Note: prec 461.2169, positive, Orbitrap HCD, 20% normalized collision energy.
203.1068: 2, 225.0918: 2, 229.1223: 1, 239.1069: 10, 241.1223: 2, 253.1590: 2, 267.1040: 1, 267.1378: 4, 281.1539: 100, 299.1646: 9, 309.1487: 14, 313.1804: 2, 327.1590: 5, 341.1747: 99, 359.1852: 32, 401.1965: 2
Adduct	[M+H]+
Formula	C25H32O8
Smiles	COC(=O)C1(C)CCC(OC(C)=O)C2(C)c3c(O)cc(C(C)C)cc3C(=O)C(OC(C)=O)C12
